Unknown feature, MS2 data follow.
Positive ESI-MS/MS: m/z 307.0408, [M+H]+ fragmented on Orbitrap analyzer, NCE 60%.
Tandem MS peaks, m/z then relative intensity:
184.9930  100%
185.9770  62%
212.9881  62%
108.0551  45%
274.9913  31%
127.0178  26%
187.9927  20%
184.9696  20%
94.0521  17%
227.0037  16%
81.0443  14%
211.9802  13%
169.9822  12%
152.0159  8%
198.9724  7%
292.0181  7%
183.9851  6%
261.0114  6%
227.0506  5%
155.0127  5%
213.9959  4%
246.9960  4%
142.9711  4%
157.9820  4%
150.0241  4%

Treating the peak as [M+H]+ leaves a neutral of 307.0408 - 1.0073 = 306.0335 Da.
Formula: C13H11ClN4OS, -2.2 ppm, RDBE 10 (one of 39 candidates at 5 ppm).
Here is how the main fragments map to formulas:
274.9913 C12H6ClN3OS+, loss of CH6N
227.0037 C9H8ClN2OS+, loss of C4H4N2
212.9881 C8H6ClN2OS+, loss of C5H6N2
185.9770 C7H5ClNOS+, loss of C6H7N3
184.9930 C7H6ClN2S+, loss of C6H6N2O
184.9696 C7H4ClNOS+, loss of C6H8N3
108.0551 C5H6N3+, loss of C8H6ClNOS
94.0521 C5H6N2+, loss of C8H6ClN2OS
81.0443 C4H5N2+, loss of C9H7ClN2OS
Fragment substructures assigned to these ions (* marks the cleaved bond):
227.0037 *CNc1nc2c(OC)ccc(Cl)c2s1
212.9881 *Nc1nc2c(OC)ccc(Cl)c2s1
185.9770 *Oc1ccc(Cl)c2sc(*)nc12
184.9930 *Nc1nc2c(*)ccc(Cl)c2s1
These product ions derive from COc1ccc(Cl)c2sc(NCc3ncccn3)nc12, molecular formula C13H11ClN4OS.
